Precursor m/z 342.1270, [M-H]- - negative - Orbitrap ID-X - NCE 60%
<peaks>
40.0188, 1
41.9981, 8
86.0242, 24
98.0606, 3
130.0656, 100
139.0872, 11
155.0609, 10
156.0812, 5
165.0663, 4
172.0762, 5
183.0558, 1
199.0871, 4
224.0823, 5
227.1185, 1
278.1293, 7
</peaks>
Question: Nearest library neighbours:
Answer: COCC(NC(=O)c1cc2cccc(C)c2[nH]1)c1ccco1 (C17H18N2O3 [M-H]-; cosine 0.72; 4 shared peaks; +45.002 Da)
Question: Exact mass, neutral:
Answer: 343.1354
Question: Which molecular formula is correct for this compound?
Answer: C18H21N3O2S
Question: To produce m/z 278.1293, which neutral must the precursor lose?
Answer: CH4OS
Question: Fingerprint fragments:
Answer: 41.9981 = cyanate
Question: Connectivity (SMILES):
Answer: O=C(NCC1CC1)C1CSCN1C(=O)c1cc2cccc(C)c2[nH]1
